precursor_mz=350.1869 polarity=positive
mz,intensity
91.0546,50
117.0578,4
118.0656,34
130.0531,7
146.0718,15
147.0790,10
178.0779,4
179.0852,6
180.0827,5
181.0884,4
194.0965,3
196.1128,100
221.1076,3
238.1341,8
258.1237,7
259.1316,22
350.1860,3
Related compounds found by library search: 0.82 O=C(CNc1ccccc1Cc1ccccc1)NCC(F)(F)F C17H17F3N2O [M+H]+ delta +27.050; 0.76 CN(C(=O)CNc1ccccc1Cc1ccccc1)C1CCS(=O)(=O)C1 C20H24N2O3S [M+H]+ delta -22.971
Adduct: [M+H]+
Neutral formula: C21H23N3O2
Give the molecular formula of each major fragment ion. 196.1128 C14H14N+; 118.0656 C8H8N+; 91.0546 C7H7+
Which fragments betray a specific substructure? 91.0546 = benzyl/tropylium
Contained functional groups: aniline nitrogen; benzene ring
Predicted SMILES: c1ccc(Cc2ccccc2NCc2noc(C3CCOCC3)n2)cc1
Name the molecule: 2-benzyl-N-{[5-(oxan-4-yl)-1,2,4-oxadiazol-3-yl]methyl}aniline
MS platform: Bruker timsTOF Pro 2
Collision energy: stepped 20/40/60 eV
Collision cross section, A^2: 186.7
